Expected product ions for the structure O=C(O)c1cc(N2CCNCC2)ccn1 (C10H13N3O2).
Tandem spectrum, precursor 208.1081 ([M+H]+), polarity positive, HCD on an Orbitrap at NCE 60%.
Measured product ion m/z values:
44.0493  161
56.0492  482
78.0335  975
79.0413  280
80.0491  526
83.0601  195
93.0570  586
94.0648  673
95.0601  183
106.0648  165
107.0601  1000
119.0602  338
120.0679  188
121.0758  758
122.0837  163
133.0759  648
134.0711  226
135.0915  366
162.1026  192
180.1132  734
